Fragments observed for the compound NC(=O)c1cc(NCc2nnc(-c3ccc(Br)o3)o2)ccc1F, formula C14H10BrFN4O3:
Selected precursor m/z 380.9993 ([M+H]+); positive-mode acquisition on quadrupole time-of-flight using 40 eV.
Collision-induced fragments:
strong (>30%): 150.0357 [C8H5FNO+] 167.0621 [C8H8FN2O+] 172.9242 214.9457
medium (5-30%): 122.0407 [C7H5FN+] 124.0567 [C7H7FN+] 142.9497 149.0521 [C8H6FN2+] 159.9406 227.9531 [C7H5BrN2O2+] 363.9731 [C14H8BrFN3O3+]
weak (<5%): 172.0564
